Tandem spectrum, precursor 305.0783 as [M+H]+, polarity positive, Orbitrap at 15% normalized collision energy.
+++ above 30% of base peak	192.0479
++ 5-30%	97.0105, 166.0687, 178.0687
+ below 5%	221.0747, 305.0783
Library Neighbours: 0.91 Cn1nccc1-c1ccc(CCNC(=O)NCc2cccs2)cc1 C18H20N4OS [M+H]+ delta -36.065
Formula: C15H16N2OS2
Name: 2-ETHYL-4-METHYL-N-[(THIOPHEN-2-YL)METHYL]-4H-THIENO[3,2-B]PYRROLE-5-CARBOXAMIDE
Smiles: CCc1cc2c(cc(C(=O)NCc3cccs3)n2C)s1
